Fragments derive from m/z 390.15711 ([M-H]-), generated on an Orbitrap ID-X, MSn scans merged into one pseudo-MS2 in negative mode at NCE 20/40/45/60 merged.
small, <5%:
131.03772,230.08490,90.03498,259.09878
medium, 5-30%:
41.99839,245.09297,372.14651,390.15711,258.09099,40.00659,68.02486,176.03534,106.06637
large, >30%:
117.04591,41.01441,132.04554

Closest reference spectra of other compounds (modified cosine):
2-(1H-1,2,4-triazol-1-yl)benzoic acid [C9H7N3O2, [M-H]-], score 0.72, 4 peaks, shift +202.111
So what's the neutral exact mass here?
391.1644
Formula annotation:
C21H21N5O3
Neutral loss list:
H2O (water) to 372.14651
What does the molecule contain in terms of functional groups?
amide; benzene ring; morpholine
Which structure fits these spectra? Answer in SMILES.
Cc1c(NC(=O)c2ccc(-n3cnnc3)cc2)cccc1C(=O)N1CCOCC1
